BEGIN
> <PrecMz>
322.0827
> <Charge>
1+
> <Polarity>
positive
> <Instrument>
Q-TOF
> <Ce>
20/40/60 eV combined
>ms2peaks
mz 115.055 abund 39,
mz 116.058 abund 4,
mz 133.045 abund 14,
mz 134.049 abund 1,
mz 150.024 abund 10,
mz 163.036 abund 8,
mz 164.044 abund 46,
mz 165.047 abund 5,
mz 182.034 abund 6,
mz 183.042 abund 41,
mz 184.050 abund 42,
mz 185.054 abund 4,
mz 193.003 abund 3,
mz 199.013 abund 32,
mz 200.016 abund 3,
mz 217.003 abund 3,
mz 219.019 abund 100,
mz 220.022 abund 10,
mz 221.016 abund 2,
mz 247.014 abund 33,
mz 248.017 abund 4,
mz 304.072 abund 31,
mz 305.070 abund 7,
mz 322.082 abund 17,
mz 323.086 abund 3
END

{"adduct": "[M+H]+", "formula": "C14H15ClF3NO2", "smiles": "CC(O)CNC(=O)C1(c2cc(C(F)(F)F)ccc2Cl)CC1"}
